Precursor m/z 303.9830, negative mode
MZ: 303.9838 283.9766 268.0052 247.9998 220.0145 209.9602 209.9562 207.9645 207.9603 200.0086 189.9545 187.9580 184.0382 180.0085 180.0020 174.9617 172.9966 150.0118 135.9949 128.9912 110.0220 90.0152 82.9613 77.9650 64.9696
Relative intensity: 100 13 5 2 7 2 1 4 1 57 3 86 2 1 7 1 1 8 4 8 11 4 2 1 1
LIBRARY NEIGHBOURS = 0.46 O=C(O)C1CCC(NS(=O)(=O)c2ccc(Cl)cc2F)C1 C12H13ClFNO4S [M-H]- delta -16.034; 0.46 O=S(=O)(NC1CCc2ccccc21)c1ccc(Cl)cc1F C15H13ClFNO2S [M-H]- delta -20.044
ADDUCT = [M-H]-
FORMULA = C9H8ClF4NO2S
SMILES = O=S(=O)(NCCC(F)(F)F)c1c(F)cccc1Cl
NAME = 2-chloro-6-fluoro-N-(3,3,3-trifluoropropyl)benzene-1-sulfonamide
INSTRUMENT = Bruker timsTOF Pro 2
COLLISION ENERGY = 20 eV
CCS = 152.9
